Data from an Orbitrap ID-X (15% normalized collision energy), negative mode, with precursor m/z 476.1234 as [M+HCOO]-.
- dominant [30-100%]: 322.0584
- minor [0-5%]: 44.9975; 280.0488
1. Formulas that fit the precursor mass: C17H18ClF4N7 (+0.8 ppm), C21H22ClN3O5 (+0.9 ppm), C17H23FN3O7P (-1.3 ppm), C24H21ClF3NO (-2.7 ppm), C15H22F4N3O5P (+4.4 ppm); 109 CHNOPSFCl formulas within 5 ppm
2. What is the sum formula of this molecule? C21H22ClN3O5
3. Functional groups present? amide, lactam, carbamate, benzene ring, aryl chloride
4. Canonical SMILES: O=C(CNC(=O)OCc1ccccc1)NCCN1Cc2cc(Cl)ccc2OCC1=O
